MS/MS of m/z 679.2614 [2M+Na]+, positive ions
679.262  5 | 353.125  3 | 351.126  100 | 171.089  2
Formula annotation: C17H20N4OS
What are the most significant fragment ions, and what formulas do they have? 351.126 C17H20N4NaOS+
Enter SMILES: CCSc1ccc(NC(=O)N(Cc2ccccn2)C2CC2)cn1
Which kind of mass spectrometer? Bruker timsTOF Pro 2
CE: 20 eV
CCS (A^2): 242.5
